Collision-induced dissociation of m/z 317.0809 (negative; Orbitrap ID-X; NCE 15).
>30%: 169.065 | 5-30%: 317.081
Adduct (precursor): [M-H]-
Which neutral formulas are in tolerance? C14H15N4O3P (0.0 ppm), C15H23ClOS2 (+0.9 ppm), C21H15FS (+1.0 ppm), C20H14O4 (-3.2 ppm), C10H18ClF3N4S (-3.5 ppm); 38 CHNOPSFCl formulas within 5 ppm
Give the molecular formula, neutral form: C20H14O4
rdbe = 14
Ontology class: Benzophenones
Structure, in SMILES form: O=C(O)c1ccccc1C(=O)c1ccc(O)c(-c2ccccc2)c1
What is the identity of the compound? Fendizoic acid
